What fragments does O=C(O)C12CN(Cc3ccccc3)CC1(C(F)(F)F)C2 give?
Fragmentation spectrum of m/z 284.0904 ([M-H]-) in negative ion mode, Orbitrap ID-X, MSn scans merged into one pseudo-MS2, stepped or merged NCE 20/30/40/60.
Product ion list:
S, >30%: [81.0144,101.0205,121.0264,284.0902]
M, 5-30%: [61.0083,68.9957,69.0145,119.0308,139.0370]
W, <5%: [49.0082,54.9989,60.0005,89.0208]
